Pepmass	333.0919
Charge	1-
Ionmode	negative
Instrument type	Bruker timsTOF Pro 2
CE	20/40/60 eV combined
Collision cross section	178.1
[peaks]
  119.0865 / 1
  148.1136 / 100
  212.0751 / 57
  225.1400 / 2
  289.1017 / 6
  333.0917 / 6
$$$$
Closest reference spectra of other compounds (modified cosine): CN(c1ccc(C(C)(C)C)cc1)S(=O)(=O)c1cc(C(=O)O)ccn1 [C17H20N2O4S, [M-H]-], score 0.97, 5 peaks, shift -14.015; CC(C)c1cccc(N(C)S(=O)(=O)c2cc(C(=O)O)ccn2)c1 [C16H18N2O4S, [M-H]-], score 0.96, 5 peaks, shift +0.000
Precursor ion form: [M-H]-
Formula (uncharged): C16H18N2O4S
Fragment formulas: 289.1017 C15H17N2O2S-; 212.0751 C10H14NO2S-; 148.1136 C10H14N-
Structural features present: carboxylic acid; aniline nitrogen; sulfonamide; benzene ring; pyridine
Putative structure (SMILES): c1cc(C(C)C)ccc1N(C)S(=O)(=O)c1cc(C(=O)O)ccn1
